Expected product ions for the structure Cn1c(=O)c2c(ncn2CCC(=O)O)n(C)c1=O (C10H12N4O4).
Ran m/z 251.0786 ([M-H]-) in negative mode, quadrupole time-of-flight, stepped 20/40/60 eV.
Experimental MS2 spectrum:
Strong (>30%)	179.058
Medium (5-30%)	92.027, 94.045, 135.034, 164.032
Weak (<5%)	122.035, 135.028
Ion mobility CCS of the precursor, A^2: 159.2
